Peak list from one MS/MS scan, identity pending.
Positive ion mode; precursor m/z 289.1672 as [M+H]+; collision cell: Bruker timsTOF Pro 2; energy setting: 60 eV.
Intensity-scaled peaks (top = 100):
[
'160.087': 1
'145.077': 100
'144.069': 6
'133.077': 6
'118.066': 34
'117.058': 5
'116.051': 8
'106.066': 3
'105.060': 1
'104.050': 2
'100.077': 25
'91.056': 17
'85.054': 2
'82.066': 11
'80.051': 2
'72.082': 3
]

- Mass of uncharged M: 288.1586
- Precursor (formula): C15H21N4O2+
- Peak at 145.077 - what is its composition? C9H9N2+
- Single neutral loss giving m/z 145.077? C6H12N2O2
- Neutral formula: C15H20N4O2
- From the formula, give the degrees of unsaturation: 8
- Structure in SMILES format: Cc1ccc2[nH]c(CNC(=O)C3NCCOC3C)nc2c1
